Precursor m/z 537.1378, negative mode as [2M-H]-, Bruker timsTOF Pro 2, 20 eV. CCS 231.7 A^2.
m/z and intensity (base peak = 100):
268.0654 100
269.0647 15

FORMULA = C12H15NO4S
FRAGMENTS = 268.0654 C12H14NO4S-
